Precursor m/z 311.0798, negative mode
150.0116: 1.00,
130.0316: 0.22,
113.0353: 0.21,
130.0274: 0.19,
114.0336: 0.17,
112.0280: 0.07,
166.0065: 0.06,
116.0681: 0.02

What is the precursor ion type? [M-H]-. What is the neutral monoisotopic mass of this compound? 312.0877. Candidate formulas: C13H17N2O5P (-1.4 ppm), C14H17ClN2O4 (-1.9 ppm), C10H21ClN4OS2 (+8.2 ppm), C9H21N4O2PS2 (+8.7 ppm); 56 CHNOPSFCl formulas within 10 ppm. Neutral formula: C14H17ClN2O4. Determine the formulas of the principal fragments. 166.0065 C8H5ClNO-, 150.0116 C8H5ClN-, 130.0316 C8H4NO-, 114.0336 C8H4N-, 113.0353 C4H5N2O2-, 112.0280 C4H4N2O2-. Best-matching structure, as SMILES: CC(C)N(CC(=O)O)C(=O)CNC(=O)c1cccc(Cl)c1. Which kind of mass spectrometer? Bruker timsTOF Pro 2. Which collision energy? 60 eV. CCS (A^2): 183.3.
